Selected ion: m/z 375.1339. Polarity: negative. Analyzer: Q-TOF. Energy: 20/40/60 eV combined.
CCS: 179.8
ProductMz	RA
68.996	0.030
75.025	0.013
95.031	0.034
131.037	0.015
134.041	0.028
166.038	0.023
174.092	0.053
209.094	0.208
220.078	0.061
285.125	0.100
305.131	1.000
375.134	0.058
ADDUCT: [M-H]-
FORMULA: C17H20F4N2O3
FRAGMENTS: 305.131 C16H18FN2O3-; 285.125 C16H17N2O3-; 220.078 C12H11FNO2-; 209.094 C10H13N2O3-; 174.092 C11H12NO-
RDBE: 7
SMILES: CC(C)C(NC(=O)c1ccccc1F)C(=O)N1CCC(O)(C(F)(F)F)C1
NAME: 2-fluoro-N-{1-[3-hydroxy-3-(trifluoromethyl)pyrrolidin-1-yl]-3-methyl-1-oxobutan-2-yl}benzamide
